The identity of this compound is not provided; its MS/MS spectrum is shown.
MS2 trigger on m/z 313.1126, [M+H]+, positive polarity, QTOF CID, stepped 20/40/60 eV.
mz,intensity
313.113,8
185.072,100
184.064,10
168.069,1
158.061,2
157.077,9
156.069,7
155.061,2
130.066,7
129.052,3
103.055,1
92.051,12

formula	C16H16N4OS
smiles	CCN(C(=O)c1cccn1Cc1ccncc1)c1nccs1
name	N-ethyl-1-[(pyridin-4-yl)methyl]-N-(1,3-thiazol-2-yl)-1H-pyrrole-2-carboxamide
